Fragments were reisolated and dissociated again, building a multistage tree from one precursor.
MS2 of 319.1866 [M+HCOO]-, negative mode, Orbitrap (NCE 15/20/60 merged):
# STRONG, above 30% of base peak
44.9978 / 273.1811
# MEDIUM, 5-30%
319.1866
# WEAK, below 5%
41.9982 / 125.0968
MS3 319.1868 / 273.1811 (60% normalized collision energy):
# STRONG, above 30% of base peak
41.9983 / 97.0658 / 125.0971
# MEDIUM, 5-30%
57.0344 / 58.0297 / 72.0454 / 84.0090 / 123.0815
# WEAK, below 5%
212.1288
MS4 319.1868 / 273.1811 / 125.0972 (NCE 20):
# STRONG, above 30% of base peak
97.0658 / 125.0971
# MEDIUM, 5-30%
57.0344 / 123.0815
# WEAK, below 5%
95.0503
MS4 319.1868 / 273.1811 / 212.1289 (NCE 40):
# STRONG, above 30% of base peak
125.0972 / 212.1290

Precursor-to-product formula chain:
C14H27N2O6-, minus CH2O2 gives C13H25N2O4-, minus C5H12N2O3 gives C8H13O-
C14H27N2O6-, minus CH2O2 gives C13H25N2O4-, minus C2H7NO gives C11H18NO3-
1. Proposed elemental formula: C13H26N2O4
2. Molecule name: Adelmidrol
3. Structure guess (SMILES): O=C(CCCCCCCC(=O)NCCO)NCCO
